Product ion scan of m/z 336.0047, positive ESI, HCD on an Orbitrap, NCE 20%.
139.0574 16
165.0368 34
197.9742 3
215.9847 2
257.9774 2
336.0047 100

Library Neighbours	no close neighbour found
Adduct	[M+H]+
Formula	C15H14BrNOS
Precursor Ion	C15H15BrNOS+
Fragments	165.0368 C9H9OS+, 139.0574 C8H11S+
Smiles	O=C(Nc1ccc(Br)cc1)c1cc2c(s1)CCCC2
